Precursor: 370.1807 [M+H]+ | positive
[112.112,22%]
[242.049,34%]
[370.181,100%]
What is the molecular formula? C17H27N3O4S
Ring/double-bond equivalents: 6
Molecule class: Benzoic acids and derivatives
What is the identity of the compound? amisulpride
Deduced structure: CCN1CCCC1CNC(=O)c1cc(S(=O)(=O)CC)c(N)cc1OC
Which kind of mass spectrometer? Orbitrap ID-X
CE: NCE 20
